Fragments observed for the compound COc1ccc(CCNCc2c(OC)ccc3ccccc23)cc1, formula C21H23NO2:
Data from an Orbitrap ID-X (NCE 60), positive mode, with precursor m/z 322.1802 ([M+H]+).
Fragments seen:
- 115.0541, 7%
- 128.0619, 3%
- 141.0697, 100%
- 143.0854, 5%
- 171.0806, 20%
